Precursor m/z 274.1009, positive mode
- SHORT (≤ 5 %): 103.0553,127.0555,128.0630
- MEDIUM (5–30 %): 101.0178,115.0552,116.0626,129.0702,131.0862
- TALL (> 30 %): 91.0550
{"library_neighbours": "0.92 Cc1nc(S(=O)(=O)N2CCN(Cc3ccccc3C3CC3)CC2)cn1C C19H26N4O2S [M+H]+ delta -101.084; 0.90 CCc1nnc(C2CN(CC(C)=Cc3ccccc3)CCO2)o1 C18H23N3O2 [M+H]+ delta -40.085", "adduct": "[M+H]+", "formula": "C14H15N3OS", "fragments": "131.0862 C10H11+; 101.0178 C3H5N2S+; 91.0550 C7H7+", "diagnostic_ions": "91.0550 = benzyl/tropylium", "smiles": "O=C(Nc1nccs1)NC1CCCc2ccccc21", "name": "1-(1,2,3,4-tetrahydronaphthalen-1-yl)-3-(1,3-thiazol-2-yl)urea", "instrument": "Bruker timsTOF Pro 2", "collision_energy": "60 eV", "ccs": "231.8"}
